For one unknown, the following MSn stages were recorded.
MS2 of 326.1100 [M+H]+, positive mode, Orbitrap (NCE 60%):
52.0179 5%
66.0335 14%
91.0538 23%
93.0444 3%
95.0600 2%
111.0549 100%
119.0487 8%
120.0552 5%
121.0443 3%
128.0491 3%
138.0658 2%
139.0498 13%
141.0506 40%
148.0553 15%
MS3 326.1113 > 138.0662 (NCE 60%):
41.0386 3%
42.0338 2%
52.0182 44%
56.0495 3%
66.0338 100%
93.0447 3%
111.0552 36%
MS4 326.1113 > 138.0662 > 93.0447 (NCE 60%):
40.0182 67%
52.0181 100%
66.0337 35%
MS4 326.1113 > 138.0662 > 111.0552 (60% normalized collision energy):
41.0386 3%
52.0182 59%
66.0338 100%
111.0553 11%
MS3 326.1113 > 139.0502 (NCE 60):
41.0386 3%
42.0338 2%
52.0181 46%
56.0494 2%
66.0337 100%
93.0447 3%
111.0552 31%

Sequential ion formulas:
C15H15F3N3O2+ -(C9H7F3O)-> C6H8N3O+ -(CH3NO)-> C5H5N2+
C15H15F3N3O2+ -(C9H7F3O)-> C6H8N3O+ -(CHN)-> C5H7N2O+
- Based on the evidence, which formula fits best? C15H14F3N3O2
- Annotation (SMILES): Cc1cnc(C(=O)NC(CO)c2ccccc2C(F)(F)F)cn1
